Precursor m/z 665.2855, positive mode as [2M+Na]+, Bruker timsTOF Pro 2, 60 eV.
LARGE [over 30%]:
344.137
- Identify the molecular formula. C19H19N3O2
